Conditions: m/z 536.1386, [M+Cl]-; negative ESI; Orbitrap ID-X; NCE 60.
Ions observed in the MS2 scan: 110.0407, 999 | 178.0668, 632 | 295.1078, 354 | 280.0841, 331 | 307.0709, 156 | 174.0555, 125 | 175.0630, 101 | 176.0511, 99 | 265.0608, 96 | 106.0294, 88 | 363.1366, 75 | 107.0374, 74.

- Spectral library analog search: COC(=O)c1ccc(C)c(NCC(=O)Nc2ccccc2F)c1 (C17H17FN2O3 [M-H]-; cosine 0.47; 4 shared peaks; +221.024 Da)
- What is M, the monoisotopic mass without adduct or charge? 501.1700
- So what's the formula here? C28H24FN3O5
- Write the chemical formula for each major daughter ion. 295.1078 C17H15N2O3-; 265.0608 C15H9N2O3-; 178.0668 C10H9FNO-; 174.0555 C10H8NO2-; 110.0407 C6H5FN-
- Molecule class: Ethers
- Can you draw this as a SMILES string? COc1cc2nccc(Oc3ccc(NC(=O)C4(C(=O)Nc5ccc(F)cc5)CC4)cc3)c2cc1OC
- Which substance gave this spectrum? Cabozantinib
